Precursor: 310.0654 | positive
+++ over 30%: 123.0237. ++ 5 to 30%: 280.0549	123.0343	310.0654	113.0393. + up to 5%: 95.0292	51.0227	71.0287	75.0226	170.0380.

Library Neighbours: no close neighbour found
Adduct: [M+H]+
Candidate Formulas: C13H12FN3O3S (-0.7 ppm), C14H5F2N7 (+2.2 ppm), C14H16NO3PS (-2.4 ppm), C8H12F5N3O2S (+3.5 ppm), C7H18Cl2FN5OS (-3.9 ppm); 33 CHNOPSFCl formulas within 5 ppm
Formula: C13H12FN3O3S
Neutral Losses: CH2O (formaldehyde) to 280.0549
Rdbe: 9
Smiles: C(=O)(OCn1c(SC)nnc(C)c1=O)c1cccc(F)c1
Instrument: Orbitrap ID-X
Collision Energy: merged NCE 15/20/60
